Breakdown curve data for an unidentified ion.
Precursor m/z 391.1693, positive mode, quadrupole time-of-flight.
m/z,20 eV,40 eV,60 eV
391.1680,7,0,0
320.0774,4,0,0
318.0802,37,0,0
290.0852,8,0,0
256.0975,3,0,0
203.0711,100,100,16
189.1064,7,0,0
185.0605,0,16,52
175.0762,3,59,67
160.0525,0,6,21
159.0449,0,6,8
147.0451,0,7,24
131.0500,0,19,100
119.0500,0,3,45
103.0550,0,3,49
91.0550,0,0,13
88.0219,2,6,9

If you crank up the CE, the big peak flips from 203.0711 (C12H11O3+) to 131.0500 (C9H7O+).
The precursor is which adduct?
[M+H]+
What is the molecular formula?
C20H26N2O4S
Translate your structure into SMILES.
c12ccc(C3CC3C(=O)N3CSCC3C(=O)NC(C)(C)C)cc1OCCO2
Which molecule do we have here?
N-tert-butyl-3-[2-(2,3-dihydro-1,4-benzodioxin-6-yl)cyclopropanecarbonyl]-1,3-thiazolidine-4-carboxamide
